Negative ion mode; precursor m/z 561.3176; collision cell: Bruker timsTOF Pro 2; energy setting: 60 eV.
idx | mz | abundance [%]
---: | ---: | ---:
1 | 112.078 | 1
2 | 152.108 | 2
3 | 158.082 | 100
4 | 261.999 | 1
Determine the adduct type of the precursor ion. [2M-H]-. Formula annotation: C15H23NO4. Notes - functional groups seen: carboxylic acid; amide. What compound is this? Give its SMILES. O=C(O)CN(C(=O)CC1=CCCCC1)C1CCOCC1.
